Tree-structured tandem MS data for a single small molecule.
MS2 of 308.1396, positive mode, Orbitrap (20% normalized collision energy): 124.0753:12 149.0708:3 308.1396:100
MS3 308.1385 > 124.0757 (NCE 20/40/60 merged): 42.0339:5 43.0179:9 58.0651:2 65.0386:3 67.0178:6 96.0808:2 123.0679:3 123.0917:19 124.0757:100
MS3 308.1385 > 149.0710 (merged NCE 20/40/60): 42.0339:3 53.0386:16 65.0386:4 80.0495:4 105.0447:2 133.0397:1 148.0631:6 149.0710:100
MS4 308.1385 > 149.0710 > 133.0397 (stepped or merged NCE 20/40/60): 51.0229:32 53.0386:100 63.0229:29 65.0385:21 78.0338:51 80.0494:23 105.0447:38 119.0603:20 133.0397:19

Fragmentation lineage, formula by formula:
C18H18N3O2+ -(C10H9NO)-> C8H9N2O+ -(CH4)-> C7H5N2O+
So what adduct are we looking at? [M+H]+
What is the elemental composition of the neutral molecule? C18H17N3O2
Please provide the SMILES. Cc1ccc(-c2ocnc2C(=O)Nc2cc(C)nc(C)c2)cc1
